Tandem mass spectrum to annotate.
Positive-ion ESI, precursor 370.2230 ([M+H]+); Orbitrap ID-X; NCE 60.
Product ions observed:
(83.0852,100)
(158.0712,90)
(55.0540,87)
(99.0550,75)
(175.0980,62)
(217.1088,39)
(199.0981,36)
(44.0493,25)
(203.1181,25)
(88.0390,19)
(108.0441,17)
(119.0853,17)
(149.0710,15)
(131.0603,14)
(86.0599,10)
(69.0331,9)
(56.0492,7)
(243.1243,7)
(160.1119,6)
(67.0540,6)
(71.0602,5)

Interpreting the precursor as [M+H]+ gives M = 370.2230 - 1.0073, i.e. 369.2157 Da.
With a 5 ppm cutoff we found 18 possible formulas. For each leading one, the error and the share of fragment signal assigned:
C15H28ClN9 +0.3 ppm, 65%
C20H27N5O2 -2.0 ppm, 100%
C11H29FN9O2P -2.3 ppm, 89%
C18H26F3N5 +4.6 ppm, 62%
The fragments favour C20H27N5O2 (-2.0 ppm; RDBE 10).
So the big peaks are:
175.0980 C9H11N4+, loss of C11H17NO2
158.0712 C9H8N3+, loss of C11H20N2O2
99.0550 C4H7N2O+, loss of C16H21N3O
83.0852 C6H11+, loss of C14H17N5O2
55.0540 C4H7+, loss of C16H21N5O2
The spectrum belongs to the C20H27N5O2 compound CC(CC(=O)NCc1cccnc1-n1ccnc1)NC(=O)C1CCCCC1.
Some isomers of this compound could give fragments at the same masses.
